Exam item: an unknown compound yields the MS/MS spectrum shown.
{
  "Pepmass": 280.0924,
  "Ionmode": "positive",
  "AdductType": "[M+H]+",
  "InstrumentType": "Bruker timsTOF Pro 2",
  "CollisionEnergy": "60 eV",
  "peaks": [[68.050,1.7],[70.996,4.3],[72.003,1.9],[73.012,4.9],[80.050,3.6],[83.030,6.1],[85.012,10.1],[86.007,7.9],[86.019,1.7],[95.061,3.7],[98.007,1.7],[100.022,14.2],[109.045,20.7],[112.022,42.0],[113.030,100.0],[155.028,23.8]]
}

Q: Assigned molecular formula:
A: C13H14FN3OS
Q: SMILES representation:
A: Cc1ncsc1CNC(=O)NCc1ccc(F)cc1
